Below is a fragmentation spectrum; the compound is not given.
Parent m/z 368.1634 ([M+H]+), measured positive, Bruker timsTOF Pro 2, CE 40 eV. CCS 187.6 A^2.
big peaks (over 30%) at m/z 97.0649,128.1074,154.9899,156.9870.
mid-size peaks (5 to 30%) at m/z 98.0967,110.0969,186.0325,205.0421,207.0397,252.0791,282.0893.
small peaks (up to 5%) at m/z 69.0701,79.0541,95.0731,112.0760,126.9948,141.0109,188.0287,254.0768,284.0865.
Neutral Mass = 367.1550
Fragments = 154.9899 C7H4ClO2+, 128.1074 C7H14NO+, 97.0649 C6H9O+
Formula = C19H26ClNO4
Smiles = CN(CC1(O)CCOCC1)C(=O)c1cc(Cl)ccc1OC1CCCC1
Name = 5-chloro-2-(cyclopentyloxy)-N-[(4-hydroxyoxan-4-yl)methyl]-N-methylbenzamide
